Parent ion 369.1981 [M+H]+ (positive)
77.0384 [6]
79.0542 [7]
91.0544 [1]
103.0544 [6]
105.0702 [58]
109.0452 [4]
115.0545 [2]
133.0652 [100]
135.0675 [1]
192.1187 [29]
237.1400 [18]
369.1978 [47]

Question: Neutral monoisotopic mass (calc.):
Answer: 368.1900
Question: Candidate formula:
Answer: C22H25FN2O2
Question: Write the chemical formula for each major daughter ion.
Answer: 237.1400 C13H18FN2O+, 192.1187 C12H15FN+, 133.0652 C9H9O+, 109.0452 C7H6F+, 105.0702 C8H9+, 103.0544 C8H7+, 79.0542 C6H7+, 77.0384 C6H5+
Question: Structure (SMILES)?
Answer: O=C(CN1CCCC1Cc1cccc(F)c1)NC1CCOc2ccccc21
Question: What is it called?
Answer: N-(3,4-dihydro-2H-1-benzopyran-4-yl)-2-{2-[(3-fluorophenyl)methyl]pyrrolidin-1-yl}acetamide
Question: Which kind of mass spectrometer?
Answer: Bruker timsTOF Pro 2
Question: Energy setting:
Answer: 20/40/60 eV combined
Question: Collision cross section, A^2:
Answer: 189.2
